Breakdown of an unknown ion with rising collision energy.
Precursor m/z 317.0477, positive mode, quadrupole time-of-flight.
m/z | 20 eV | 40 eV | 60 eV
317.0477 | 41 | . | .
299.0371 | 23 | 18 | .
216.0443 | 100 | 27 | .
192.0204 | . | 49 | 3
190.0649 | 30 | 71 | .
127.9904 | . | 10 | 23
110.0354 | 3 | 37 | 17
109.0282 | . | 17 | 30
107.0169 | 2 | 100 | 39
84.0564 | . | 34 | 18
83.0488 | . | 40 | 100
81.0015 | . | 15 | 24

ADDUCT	[M+H]+
FRAGMENTS	299.0371 C11H12ClN4O2S+, 216.0443 C7H10N3O3S+, 190.0649 C6H12N3O2S+, 127.9904 C5H3ClNO+, 110.0354 C4H4N3O+, 107.0169 C3H7O2S+, 84.0564 C3H6N3+, 81.0015 CH5O2S+
FORMULA	C11H13ClN4O3S
SMILES	C(=O)(Nc1ccn(CCS(C)(=O)=O)n1)c1cc(Cl)c[nH]1
